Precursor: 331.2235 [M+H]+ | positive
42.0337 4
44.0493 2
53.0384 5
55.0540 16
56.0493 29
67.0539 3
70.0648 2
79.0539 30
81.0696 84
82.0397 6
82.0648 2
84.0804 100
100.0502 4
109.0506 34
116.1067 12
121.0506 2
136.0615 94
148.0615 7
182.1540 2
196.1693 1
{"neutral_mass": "330.2168", "formula": "C17H26N6O", "diagnostic_ions": "84.0804 = tetrahydropyridinium (piperidine type)", "smiles": "COC1CCN(C2(CNc3cncc4ncnn34)CCCC2)CC1", "instrument": "Orbitrap ID-X", "collision_energy": "60% (normalized)"}
